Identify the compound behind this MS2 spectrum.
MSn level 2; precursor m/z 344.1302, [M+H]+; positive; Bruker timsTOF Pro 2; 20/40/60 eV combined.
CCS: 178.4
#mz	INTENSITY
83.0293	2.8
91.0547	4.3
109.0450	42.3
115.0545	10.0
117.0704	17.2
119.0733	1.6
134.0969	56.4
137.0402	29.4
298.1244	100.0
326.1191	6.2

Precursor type [M+H]+; M(neutral) = 344.1302 - 1.0073 = 343.1229 Da.
Q: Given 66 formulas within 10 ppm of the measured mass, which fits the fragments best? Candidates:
C16H19F2NO5 -0.6 ppm, 100%
C12H18FN7O2S +0.7 ppm, 100%
C19H18FNO4 +2.7 ppm, 100%
C17H15F2N5O -4.5 ppm, 100%
Tie-break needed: C19H18FNO4 = C16H19F2NO5 on fragment coverage. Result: C19H18FNO4 (+2.7 ppm, RDBE 11).
Fragment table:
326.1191 C19H17FNO3+, loss of water (H2O)
298.1244 C18H17FNO2+, loss of formic acid (or H2O + CO) (CH2O2)
137.0402 C8H6FO+, loss of C11H13NO3
134.0969 C9H12N+, loss of C10H7FO4
117.0704 C9H9+, loss of C10H10FNO4
115.0545 C9H7+, loss of C10H12FNO4
109.0450 C7H6F+, loss of C12H13NO4; fluorobenzyl
Confirmed: CC(CNC(=O)C1Cc2cc(F)ccc2O1)(C(=O)O)c1ccccc1 (C19H18FNO4).
Stereo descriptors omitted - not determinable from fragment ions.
